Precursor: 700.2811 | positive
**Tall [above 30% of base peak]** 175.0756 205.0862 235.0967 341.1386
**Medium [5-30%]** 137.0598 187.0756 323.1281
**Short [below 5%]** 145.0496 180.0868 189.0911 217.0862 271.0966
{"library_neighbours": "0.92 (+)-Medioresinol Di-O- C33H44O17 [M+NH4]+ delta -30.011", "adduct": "[M+NH4]+", "formula": "C32H42O16", "groups": "alcohol, methoxy, glycoside, benzene ring", "smiles": "COc1cc(C2OCC3C(c4ccc(OC5OC(CO)C(O)C(O)C5O)c(OC)c4)OCC23)ccc1OC1OC(CO)C(O)C(O)C1O", "name": "Pinoresinol diglucoside", "reported_from": "Eucommia ulmoides, Sedum sarmentosum, among others", "instrument": "Orbitrap ID-X", "collision_energy": "NCE 20%"}
